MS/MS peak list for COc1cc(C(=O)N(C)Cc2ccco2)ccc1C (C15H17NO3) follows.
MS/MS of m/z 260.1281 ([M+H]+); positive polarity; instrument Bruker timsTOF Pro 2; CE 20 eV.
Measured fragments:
81.034 24 [C5H5O+], 135.081 6, 149.060 100 [C9H9O2+], 260.129 3 [C15H18NO3+]
CCS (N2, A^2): 226.9
